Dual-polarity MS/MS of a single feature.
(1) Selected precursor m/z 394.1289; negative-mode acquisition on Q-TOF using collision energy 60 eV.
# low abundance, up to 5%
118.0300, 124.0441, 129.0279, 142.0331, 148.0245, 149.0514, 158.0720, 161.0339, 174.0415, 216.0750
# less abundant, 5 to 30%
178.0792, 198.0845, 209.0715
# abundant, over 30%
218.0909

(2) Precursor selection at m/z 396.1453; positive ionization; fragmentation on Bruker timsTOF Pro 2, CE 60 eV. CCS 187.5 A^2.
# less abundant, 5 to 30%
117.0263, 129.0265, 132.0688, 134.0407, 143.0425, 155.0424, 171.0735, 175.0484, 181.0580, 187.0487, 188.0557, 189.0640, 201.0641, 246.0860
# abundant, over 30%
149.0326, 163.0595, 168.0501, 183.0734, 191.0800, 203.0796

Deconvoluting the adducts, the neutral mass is 395.1362 from 394.1289 as [M-H]-, 395.1380 from 396.1453 as [M+H]+.
FORMULA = C18H17F4N5O
FRAGMENTS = from the [M-H]- precursor, 218.0909 C9H11F3N3-; 209.0715 C13H9N2O-; 198.0845 C9H10F2N3-
SMILES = N#Cc1ccc(CNC(=O)N2CCCC(c3ncc(C(F)(F)F)[nH]3)C2)cc1F
NAME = N-[(4-cyano-3-fluorophenyl)methyl]-3-[5-(trifluoromethyl)-1H-imidazol-2-yl]piperidine-1-carboxamide
